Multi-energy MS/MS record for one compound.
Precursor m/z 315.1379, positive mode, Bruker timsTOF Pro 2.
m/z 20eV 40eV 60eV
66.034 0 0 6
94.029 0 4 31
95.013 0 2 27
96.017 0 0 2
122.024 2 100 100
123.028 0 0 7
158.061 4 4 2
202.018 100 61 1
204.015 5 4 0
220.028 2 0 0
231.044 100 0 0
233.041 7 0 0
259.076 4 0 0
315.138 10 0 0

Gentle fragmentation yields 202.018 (C7H8NO4S+) as the main ion, while stronger fragmentation makes 122.024 (C6H4NO2+) the main ion.
{"adduct": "[M+H]+", "fragments": "231.044 C8H11N2O4S+; 202.018 C7H8NO4S+; 122.024 C6H4NO2+; 95.013 C5H3O2+; 94.029 C5H4NO+", "formula": "C14H22N2O4S", "smiles": "C1N(C(=O)c2ccc(CNS(C)(=O)=O)o2)C(C)(C)C1(C)C", "name": "N-{[5-(2,2,3,3-tetramethylazetidine-1-carbonyl)furan-2-yl]methyl}methanesulfonamide"}
